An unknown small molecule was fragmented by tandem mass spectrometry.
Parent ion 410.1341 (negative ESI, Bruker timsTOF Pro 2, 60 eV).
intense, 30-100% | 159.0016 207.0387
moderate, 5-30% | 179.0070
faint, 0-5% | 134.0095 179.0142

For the [M-H]- case the neutral comes to 410.1341 + 1.0073 = 411.1414 Da.
Candidate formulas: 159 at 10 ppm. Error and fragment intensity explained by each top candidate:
C12H20F3N9O2S +0.2 ppm, 100%
C14H18FN9O5 -0.3 ppm, 100%
C15H22N7O5P -1.5 ppm, 100%
C19H20F3N3O4 +1.9 ppm, 100%
C15H22FN9S2 -2.4 ppm, 100%
Candidates C19H20F3N3O4 and C14H18FN9O5 share identical fragment coverage; final call C19H20F3N3O4 (+1.9 ppm, RDBE 10).
My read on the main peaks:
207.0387 C7H6F3N2O2-, loss of C12H13NO2
179.0070 C5H2F3N2O2-, loss of C14H17NO2
159.0016 C5HF2N2O2-, loss of C14H18FNO2
Compound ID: ethyl 1-(4-{[(oxolan-3-yl)methyl]carbamoyl}phenyl)-5-(trifluoromethyl)-1H-pyrazole-4-carboxylate; molecular formula C19H20F3N3O4; SMILES C(=O)(OCC)c1cnn(-c2ccc(C(=O)NCC3CCOC3)cc2)c1C(F)(F)F
